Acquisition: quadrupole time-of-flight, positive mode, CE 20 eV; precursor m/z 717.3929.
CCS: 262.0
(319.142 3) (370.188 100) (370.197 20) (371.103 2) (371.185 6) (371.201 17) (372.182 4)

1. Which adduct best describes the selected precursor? [2M+Na]+
2. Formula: C19H26FN3O2
3. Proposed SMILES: CC(=O)N1CCC(C(=O)Nc2cc(F)ccc2N2CCCCC2)CC1
